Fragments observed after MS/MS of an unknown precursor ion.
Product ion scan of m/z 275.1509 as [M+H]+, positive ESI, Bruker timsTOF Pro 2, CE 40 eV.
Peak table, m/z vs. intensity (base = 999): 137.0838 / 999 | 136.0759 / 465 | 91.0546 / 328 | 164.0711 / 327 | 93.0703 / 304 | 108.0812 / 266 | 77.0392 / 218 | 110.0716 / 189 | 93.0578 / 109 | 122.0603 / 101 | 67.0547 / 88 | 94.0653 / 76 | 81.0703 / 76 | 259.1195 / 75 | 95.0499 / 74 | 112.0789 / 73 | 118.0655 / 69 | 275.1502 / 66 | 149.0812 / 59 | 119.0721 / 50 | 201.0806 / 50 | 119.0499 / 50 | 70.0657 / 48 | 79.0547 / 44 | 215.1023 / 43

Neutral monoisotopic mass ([M+H]+): 275.1509 - 1.0073 = 274.1436 Da
13 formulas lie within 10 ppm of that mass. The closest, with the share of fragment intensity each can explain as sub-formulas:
C11H19FN4O3 -1.8 ppm, 85%
C14H18N4O2 +2.4 ppm, 97%
C9H19ClN8 +5.5 ppm, 91%
C11H22N4O2S -9.9 ppm, 83%
C14H18N4O2 accounts for the largest share of fragment intensity and is selected (+2.4 ppm, RDBE 8).
Reading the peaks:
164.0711 C9H10NO2+, loss of C5H9N3
136.0759 C8H10NO+, loss of C6H9N3O
122.0603 C7H8NO+, loss of C7H11N3O
110.0716 C5H8N3+, loss of C9H11NO2
108.0812 C7H10N+, loss of C7H9N3O2
94.0653 C6H8N+, loss of C8H11N3O2
93.0578 C6H7N+, loss of C8H12N3O2
Annotation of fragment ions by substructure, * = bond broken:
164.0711 *C(=O)c1cc(O)nc(C(C)C)c1
136.0759 *c1cc(O)nc(C(C)C)c1
110.0716 *N(C)c1cnn(C)c1
Conclusion: 2-hydroxy-N-methyl-N-(1-methyl-1H-pyrazol-4-yl)-6-(propan-2-yl)pyridine-4-carboxamide, C14H18N4O2, CC(C)c1cc(C(=O)N(C)c2cnn(C)c2)cc(O)n1.
